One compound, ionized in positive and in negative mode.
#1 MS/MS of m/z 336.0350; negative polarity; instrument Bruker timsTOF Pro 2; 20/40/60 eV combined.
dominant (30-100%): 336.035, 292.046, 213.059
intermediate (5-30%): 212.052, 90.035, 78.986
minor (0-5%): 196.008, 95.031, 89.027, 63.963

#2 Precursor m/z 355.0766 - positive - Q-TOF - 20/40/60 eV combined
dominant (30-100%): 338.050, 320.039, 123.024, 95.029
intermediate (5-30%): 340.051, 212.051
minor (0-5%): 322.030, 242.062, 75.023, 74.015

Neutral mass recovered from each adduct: 337.0423 from 336.0350 as [M-H]-, 337.0428 from 355.0766 as [M+NH4]+.
Question: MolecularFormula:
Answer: C15H12FNO5S
Question: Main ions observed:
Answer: from the [M-H]- precursor, 292.046 C14H11FNO3S-, 212.052 C13H7FNO-, 196.008 C8H6NO3S-, 90.035 C6H4N-, 78.986 CH3O2S-
Question: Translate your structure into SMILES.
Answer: c1(C(=O)O)cc(NC(=O)c2cccc(F)c2)cc(S(C)(=O)=O)c1
